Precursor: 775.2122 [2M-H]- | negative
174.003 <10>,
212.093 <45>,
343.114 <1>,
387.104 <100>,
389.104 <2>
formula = C16H21FN2O6S
fragments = 212.093 C10H14NO4-; 174.003 C6H5FNO2S-
groups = carboxylic acid, amide, sulfonamide, benzene ring, aryl fluoride
name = 2-[3-(4-fluorobenzenesulfonamido)propanamido]-2-(oxan-3-yl)acetic acid
smiles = O=C(CCNS(=O)(=O)c1ccc(F)cc1)NC(C(=O)O)C1CCCOC1
instrument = Bruker timsTOF Pro 2
collision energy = 40 eV
ccs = 257.2
